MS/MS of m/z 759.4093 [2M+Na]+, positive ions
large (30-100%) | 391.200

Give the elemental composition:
C22H28N2O3
What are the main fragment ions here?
391.200 C22H28N2NaO3+
Instrument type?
Bruker timsTOF Pro 2
Which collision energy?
60 eV
Collision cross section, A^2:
276.2
